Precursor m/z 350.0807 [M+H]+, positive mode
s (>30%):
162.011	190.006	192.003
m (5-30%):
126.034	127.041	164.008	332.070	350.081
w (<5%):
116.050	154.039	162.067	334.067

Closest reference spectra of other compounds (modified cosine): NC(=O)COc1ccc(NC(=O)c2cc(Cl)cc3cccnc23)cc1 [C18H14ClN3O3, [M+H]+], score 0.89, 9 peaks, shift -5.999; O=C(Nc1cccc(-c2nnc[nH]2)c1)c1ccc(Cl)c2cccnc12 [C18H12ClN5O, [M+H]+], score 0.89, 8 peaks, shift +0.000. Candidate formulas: C18H12ClN5O (+1.1 ppm), C18H11F4NO2 (+2.4 ppm), C7H15Cl2F2N9O (-3.0 ppm); 102 CHNOPSFCl formulas within 10 ppm. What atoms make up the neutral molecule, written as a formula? C18H12ClN5O. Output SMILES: O=C(Nc1ccc(-c2nnc[nH]2)cc1)c1ccc(Cl)c2cccnc12. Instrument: Bruker timsTOF Pro 2. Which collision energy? stepped 20/40/60 eV. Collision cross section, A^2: 185.1.
